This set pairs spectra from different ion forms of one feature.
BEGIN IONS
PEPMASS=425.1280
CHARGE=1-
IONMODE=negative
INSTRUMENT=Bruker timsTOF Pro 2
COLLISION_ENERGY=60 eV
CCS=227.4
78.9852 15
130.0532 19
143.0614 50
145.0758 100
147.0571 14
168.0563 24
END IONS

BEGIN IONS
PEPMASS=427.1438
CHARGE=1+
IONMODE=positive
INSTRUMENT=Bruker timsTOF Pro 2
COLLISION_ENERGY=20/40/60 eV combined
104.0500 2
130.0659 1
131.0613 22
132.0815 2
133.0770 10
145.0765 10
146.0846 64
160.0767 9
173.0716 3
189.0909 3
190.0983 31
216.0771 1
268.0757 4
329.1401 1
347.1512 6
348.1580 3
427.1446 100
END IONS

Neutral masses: 426.1353 from 425.1280 as [M-H]-, 426.1365 from 427.1438 as [M+H]+.
So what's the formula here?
C21H22N4O4S
What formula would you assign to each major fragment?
from the [M+H]+ precursor, 190.0983 C10H12N3O+, 146.0846 C9H10N2+, 145.0765 C9H9N2+, 133.0770 C8H9N2+, 131.0613 C8H7N2+
Best-matching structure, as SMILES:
CS(=O)(=O)Cc1nc2ccccc2n1CC(=O)NC1CC(=O)N(c2ccccc2)C1
What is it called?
2-[2-(methanesulfonylmethyl)-1H-1,3-benzodiazol-1-yl]-N-(5-oxo-1-phenylpyrrolidin-3-yl)acetamide
